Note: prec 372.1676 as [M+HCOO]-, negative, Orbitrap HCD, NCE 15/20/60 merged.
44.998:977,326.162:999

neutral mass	327.1695
candidate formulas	C17H21N5O2 (-0.4 ppm), C12H24F3N5S (-3.2 ppm), C11H27Cl2N7 (-3.4 ppm), C12H21F4N5O (+3.6 ppm), C14H22FN5O3 (-3.9 ppm); 14 CHNOPSFCl formulas within 5 ppm
formula	C17H21N5O2
precursor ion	C18H22N5O4-
fragments	326.162 C17H20N5O2-
smiles	O=C(NCc1nnc2n1CCCC2)C1NCCOc2ccccc21
